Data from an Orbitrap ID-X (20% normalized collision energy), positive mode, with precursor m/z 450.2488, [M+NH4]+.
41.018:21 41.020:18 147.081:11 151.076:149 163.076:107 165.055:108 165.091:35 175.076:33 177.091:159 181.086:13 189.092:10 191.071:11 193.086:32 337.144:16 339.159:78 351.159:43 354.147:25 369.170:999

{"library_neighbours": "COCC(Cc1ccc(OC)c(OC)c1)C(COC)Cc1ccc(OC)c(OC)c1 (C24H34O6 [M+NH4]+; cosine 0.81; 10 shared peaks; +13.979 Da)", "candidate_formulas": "C24H32O7 (+0.4 ppm), C18H25FN10O2 (+0.9 ppm), C19H34Cl2N6O (-5.0 ppm); 64 CHNOPSFCl formulas within 5 ppm", "formula": "C24H32O7", "fragments": "369.170 C22H25O5+; 177.091 C11H13O2+; 151.076 C9H11O2+", "class": "Dibenzylbutane lignans", "np_class": "Shikimates and Phenylpropanoids / Lignans", "groups": "methoxy, benzene ring", "name": "Niranthin", "smiles": "COCC(Cc1ccc(OC)c(OC)c1)C(COC)Cc1cc(OC)c2c(c1)OCO2"}
